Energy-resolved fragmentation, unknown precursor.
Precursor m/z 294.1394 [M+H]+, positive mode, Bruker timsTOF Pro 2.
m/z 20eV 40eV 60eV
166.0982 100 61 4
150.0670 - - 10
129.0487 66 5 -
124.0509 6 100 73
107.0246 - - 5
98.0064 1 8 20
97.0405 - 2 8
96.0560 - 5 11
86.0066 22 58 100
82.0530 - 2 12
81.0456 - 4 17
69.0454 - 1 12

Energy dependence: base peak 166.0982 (C8H12N3O+) at low CE -> 86.0066 (C3H4NS+) at high CE.
1. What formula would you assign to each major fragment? 166.0982 C8H12N3O+, 129.0487 C5H9N2S+, 124.0509 C5H6N3O+, 98.0064 C4H4NS+, 96.0560 C4H6N3+, 86.0066 C3H4NS+, 82.0530 C4H6N2+, 81.0456 C4H5N2+
2. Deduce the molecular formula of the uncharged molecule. C13H19N5OS
3. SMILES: CC(C)c1nn(C)cc1NC(=O)N(C)Cc1nccs1
